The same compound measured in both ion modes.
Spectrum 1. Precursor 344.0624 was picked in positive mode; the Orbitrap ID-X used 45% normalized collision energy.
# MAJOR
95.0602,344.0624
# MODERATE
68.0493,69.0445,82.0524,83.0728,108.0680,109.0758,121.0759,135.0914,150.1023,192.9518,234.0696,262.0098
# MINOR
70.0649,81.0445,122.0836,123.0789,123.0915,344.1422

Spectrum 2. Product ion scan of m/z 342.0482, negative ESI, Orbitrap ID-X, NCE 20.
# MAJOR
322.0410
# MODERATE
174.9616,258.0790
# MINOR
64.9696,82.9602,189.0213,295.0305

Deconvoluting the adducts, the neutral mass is 343.0551 from 344.0624 as [M+H]+, 343.0555 from 342.0482 as [M-H]-.
FORMULA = C14H15ClFN3O2S
FRAGMENTS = from the [M-H]- precursor, 322.0410 C14H13ClN3O2S-
SMILES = C1C(c2ncc[nH]2)CCCN1S(=O)(=O)c1cc(Cl)ccc1F
NAME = 1-(5-chloro-2-fluorobenzenesulfonyl)-3-(1H-imidazol-2-yl)piperidine
